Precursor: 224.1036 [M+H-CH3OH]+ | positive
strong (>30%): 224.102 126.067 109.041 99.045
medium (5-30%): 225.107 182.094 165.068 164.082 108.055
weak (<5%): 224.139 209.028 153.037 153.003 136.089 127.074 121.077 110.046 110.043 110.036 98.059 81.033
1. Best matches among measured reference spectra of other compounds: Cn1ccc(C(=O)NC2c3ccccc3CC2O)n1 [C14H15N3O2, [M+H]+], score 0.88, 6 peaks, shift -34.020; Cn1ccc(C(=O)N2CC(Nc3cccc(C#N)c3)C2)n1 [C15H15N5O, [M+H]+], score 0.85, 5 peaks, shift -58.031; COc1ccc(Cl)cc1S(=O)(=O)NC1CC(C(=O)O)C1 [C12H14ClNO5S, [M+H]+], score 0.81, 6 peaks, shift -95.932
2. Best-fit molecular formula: C11H17N3O4
3. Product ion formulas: 126.067 C5H8N3O+, 109.041 C5H5N2O+, 99.045 C5H7O2+
4. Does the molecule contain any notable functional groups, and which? carboxylic acid, amide, methoxy, pyrazole
5. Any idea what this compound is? 4-methoxy-3-methyl-3-[(5-methyl-1H-pyrazol-3-yl)formamido]butanoic acid
6. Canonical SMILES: O=C(O)CC(C)(COC)NC(=O)c1cc(C)[nH]n1
7. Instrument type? Bruker timsTOF Pro 2
8. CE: 20 eV
